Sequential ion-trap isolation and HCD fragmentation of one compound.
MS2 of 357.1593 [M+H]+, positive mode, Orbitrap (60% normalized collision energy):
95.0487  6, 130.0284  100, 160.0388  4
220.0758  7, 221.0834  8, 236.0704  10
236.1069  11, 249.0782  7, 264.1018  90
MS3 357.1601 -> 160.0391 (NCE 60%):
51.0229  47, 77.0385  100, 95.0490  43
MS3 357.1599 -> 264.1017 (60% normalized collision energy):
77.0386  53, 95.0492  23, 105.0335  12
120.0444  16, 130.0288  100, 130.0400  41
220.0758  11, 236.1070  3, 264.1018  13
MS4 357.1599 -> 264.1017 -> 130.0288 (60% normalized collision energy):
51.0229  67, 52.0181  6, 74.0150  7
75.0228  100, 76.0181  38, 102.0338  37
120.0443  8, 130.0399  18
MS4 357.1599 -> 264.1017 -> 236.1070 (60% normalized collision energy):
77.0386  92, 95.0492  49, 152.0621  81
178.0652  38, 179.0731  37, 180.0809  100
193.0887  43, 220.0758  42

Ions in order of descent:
C23H21N2O2+ -(C6H7N)-> C17H14NO2+ -(C9H10O)-> C8H4NO+
C23H21N2O2+ -(C6H7N)-> C17H14NO2+ -(CO)-> C16H14NO+
Formula: C23H20N2O2
Annotation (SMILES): CC1Cc2cc(C3Nc4ccccc4C(=O)N3c3ccccc3)ccc2O1
